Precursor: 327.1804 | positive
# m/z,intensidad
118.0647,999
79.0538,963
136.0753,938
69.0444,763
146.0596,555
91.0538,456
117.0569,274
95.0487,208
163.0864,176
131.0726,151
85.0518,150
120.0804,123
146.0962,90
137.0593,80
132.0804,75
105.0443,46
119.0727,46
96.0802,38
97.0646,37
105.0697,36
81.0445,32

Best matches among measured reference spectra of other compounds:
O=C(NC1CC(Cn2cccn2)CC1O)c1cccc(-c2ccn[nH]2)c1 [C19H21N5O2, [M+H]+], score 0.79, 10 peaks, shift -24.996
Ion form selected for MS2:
[M+H]+
Anyone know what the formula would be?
C18H22N4O2
Main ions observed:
163.0864 C9H11N2O+; 146.0596 C9H8NO+; 136.0753 C8H10NO+; 118.0647 C8H8N+; 117.0569 C8H7N+; 95.0487 C6H7O+; 79.0538 C6H7+; 69.0444 C3H5N2+
Which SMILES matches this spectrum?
O=C(NC1CC(Cn2cccn2)CC1O)c1ccnc2c1CCC2
MS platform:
Orbitrap ID-X
Which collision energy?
NCE 60
